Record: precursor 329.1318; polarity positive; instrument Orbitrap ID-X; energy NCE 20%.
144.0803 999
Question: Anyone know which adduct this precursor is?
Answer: [M+H]+
Question: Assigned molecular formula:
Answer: C18H20N2O2S
Question: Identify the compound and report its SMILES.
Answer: Cc1ccc(S(=O)(=O)N(C)CCc2c[nH]c3ccccc23)cc1
Question: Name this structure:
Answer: N-[2-(1H-indol-3-yl)ethyl]-N,4-dimethylbenzenesulfonamide
